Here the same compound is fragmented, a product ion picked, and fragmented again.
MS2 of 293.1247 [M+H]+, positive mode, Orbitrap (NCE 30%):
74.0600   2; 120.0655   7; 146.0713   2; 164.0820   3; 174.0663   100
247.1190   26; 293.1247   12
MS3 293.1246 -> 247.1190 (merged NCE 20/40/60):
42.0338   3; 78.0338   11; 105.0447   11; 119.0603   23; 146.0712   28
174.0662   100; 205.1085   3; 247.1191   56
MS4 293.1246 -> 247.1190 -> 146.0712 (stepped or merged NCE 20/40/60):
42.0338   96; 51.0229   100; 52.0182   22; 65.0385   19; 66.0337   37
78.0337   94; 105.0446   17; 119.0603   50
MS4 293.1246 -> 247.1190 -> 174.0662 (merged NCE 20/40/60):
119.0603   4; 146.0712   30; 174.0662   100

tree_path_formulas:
C13H17N4O4+ -(CH2O2)-> C12H15N4O2+ -(C4H7NO2)-> C8H8N3+
C13H17N4O4+ -(CH2O2)-> C12H15N4O2+ -(C3H7NO)-> C9H8N3O+
Best-fit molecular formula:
C13H16N4O4
Proposed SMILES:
Cc1cc2ncc(C(=O)NCC(C)(O)C(=O)O)c(C)n2n1
